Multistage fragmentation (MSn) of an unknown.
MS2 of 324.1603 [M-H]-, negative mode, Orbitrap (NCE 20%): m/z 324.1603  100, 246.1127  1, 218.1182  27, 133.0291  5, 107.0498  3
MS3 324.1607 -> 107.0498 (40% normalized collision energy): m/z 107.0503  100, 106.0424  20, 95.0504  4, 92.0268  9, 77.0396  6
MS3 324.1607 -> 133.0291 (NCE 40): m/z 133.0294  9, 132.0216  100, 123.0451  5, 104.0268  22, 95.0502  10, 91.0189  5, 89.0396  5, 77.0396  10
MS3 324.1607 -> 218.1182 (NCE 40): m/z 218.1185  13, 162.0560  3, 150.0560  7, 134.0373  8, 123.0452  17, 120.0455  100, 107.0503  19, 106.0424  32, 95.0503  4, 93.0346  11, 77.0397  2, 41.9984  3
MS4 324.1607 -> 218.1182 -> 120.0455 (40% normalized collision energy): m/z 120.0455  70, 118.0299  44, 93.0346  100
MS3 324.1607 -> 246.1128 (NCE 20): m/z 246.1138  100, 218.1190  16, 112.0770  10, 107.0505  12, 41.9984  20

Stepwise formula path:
C20H22NO3- -(C13H15NO2)-> C7H7O-
C20H22NO3- -(C12H17NO)-> C8H5O2-
C20H22NO3- -(C7H6O)-> C13H16NO2- -(C6H10O)-> C7H6NO-
C20H22NO3- -(C6H6)-> C14H16NO3-
Q: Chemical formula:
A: C20H23NO3
Q: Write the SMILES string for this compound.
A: O=C(Cc1ccc(O)cc1)N1CCCC1CC(O)c1ccccc1
